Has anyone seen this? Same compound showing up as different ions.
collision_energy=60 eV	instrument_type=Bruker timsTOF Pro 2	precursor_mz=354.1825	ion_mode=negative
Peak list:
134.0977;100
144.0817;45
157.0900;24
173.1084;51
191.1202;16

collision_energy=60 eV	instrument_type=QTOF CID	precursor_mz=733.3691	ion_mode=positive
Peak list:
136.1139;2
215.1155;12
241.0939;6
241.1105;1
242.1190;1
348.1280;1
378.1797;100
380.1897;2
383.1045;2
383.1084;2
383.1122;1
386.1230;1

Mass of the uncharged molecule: 355.1898 from 354.1825 as [M-H]-; 355.1899 from 733.3691 as [2M+Na]+.
1. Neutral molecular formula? C20H25N3O3
2. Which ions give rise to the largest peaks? from the [2M+Na]+ precursor, 378.1797 C20H25N3NaO3+, 215.1155 C11H16N2NaO+
3. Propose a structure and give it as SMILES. COc1cccc(CNC(=O)NCC(=O)Nc2c(C)cc(C)cc2C)c1
